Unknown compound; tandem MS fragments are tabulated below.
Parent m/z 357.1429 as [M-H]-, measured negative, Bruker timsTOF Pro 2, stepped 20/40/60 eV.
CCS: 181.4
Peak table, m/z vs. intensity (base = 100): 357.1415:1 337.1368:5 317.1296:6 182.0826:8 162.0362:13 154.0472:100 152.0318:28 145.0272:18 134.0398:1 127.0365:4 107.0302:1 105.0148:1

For [M-H]- the neutral molecule weighs 357.1429 + 1.0073 = 358.1502.
Elemental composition C17H21F3N2O3 (-0.7 ppm, RDBE 7), picked from 75 formulas within 10 ppm.
The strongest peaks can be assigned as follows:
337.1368 C17H19F2N2O3-, loss of hydrogen fluoride (FH)
317.1296 C17H18FN2O3-, loss of F2H2
182.0826 C9H12NO3-, loss of C8H8F3N
162.0362 C9H5FNO-, loss of C8H15F2NO2
154.0472 C8H6F2N-, loss of C9H14FNO3
152.0318 C8H4F2N-, loss of C9H16FNO3
145.0272 C7H4F3-, loss of C10H16N2O3
Identified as 2-(3-methoxy-2-oxoazepan-1-yl)-N-[2-(2,3,4-trifluorophenyl)ethyl]acetamide (C17H21F3N2O3); SMILES: COC1CCCCN(CC(=O)NCCc2ccc(F)c(F)c2F)C1=O
